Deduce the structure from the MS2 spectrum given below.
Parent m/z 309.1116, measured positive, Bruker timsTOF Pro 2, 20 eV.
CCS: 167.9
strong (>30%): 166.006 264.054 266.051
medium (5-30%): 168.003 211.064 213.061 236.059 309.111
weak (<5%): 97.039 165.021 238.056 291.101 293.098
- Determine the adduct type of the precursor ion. [M+H]+
- Write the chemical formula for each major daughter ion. 291.101 C14H16ClN4O+, 264.054 C12H11ClN3O2+, 236.059 C11H11ClN3O+, 211.064 C10H12ClN2O+, 166.006 C8H5ClNO+
- So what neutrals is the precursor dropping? H2O (water) to 291.101; C2H7N (dimethylamine or ethylamine) to 264.054
- Formula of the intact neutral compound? C14H17ClN4O2
- Determine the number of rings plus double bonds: 8
- What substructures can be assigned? amide; aniline nitrogen; benzene ring; aryl chloride
- Name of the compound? 4-chloro-2-{[(3-ethyl-1,2,4-oxadiazol-5-yl)methyl]amino}-N,N-dimethylbenzamide
- Proposed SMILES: CN(C)C(=O)c1ccc(Cl)cc1NCc1nc(CC)no1
